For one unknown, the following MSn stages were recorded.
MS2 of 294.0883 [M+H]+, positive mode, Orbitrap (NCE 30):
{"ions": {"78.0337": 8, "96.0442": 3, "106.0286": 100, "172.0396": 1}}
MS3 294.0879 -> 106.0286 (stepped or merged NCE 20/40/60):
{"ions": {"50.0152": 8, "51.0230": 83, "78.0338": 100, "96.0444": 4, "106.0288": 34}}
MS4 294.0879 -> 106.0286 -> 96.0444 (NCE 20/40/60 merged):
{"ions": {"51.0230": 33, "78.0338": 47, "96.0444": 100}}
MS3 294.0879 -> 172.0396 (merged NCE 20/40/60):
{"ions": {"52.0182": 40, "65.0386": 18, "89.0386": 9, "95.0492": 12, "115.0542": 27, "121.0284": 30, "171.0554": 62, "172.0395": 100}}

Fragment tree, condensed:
C16H12N3O3+ -(C10H8N2O2)-> C6H4NO+
C16H12N3O3+ -(C6H6N2O)-> C10H6NO2+
Elemental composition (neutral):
C16H11N3O3
Ontology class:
1-benzopyrans
Candidate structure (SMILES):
O=C(NN=Cc1coc2ccccc2c1=O)c1cccnc1
Which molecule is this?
STAT5 Inhibitor
